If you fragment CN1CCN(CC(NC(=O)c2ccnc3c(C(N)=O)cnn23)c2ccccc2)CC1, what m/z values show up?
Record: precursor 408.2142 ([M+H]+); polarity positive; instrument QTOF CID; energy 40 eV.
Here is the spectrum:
strong (>30%): 113.108 [C6H13N2+] 273.078 [C16H9N4O+] 291.089 [C16H11N4O2+]
medium (5-30%): 160.113 [C11H14N+] 203.155 [C13H19N2+] 263.093 [C15H11N4O+] 290.104 [C16H12N5O+] 308.115 [C16H14N5O2+]
CCS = 204.2
